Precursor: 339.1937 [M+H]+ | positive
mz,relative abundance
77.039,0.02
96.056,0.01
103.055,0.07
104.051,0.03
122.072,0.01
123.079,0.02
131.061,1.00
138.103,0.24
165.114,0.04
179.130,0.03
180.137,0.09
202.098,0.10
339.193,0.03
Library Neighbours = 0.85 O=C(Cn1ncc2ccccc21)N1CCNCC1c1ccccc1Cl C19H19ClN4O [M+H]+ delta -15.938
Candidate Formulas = C20H25F3O (+2.0 ppm), C18H22N6O (+2.7 ppm), C13H28FN4O3P (-5.6 ppm), C14H28ClFN4O2 (-6.1 ppm); 35 CHNOPSFCl formulas within 10 ppm
Formula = C18H22N6O
Smiles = CC(C)c1nnc2n1CCN(C(=O)Cn1ncc3ccccc31)C2C
Instrument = Bruker timsTOF Pro 2
Collision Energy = 40 eV
Ccs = 176.8
